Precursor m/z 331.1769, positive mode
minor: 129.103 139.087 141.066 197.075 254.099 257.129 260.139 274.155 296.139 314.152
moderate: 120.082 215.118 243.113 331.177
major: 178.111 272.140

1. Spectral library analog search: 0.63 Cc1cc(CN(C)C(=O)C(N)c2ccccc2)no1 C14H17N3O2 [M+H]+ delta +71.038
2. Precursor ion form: [M+H]+
3. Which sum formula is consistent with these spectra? C17H22N4O3
4. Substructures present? amide, aniline nitrogen, benzene ring, pyrimidine
5. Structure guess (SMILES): c1(N(CCC(N)=O)Cc2cc(=O)n(C)c(=O)n2C)cccc(C)c1
6. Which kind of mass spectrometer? Bruker timsTOF Pro 2
7. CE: 20 eV
8. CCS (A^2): 178.4
